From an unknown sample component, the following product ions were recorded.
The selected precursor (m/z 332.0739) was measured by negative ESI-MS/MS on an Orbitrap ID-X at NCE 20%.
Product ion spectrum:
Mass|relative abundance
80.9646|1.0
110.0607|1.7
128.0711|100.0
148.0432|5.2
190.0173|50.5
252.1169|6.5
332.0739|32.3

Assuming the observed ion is [M-H]-, M is 332.0739 + 1.0073 = 333.0812 Da.
40 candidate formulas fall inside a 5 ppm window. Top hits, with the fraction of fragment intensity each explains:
C12H19N3O4S2 -1.6 ppm, 100%
C9H17F2N3O6S +1.7 ppm, 100%
C9H20FN3O5S2 -5.0 ppm, 100%
Parsimony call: C12H19N3O4S2 (-1.6 ppm, RDBE 5) beats C9H17F2N3O6S, which covers the fragments equally but needs more heteroatom kinds.
Main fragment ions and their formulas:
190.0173 C6H8NO4S-, loss of C6H10N2S
148.0432 C5H10NO2S-, loss of C7H8N2O2S
128.0711 C6H10NO2-, loss of C6H8N2O2S2
The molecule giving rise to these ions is C(=O)(O)C1CCCN(S(=O)(=O)NC(C)c2nc(C)cs2)C1 (C12H19N3O4S2).
